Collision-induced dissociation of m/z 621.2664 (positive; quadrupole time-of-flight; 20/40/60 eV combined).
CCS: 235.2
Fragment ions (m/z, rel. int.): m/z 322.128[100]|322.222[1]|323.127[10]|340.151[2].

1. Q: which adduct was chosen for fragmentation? [2M+Na]+
2. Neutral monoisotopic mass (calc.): 299.1382
3. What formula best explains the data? C15H17N5O2
4. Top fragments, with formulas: 322.128 C15H17N5NaO2+
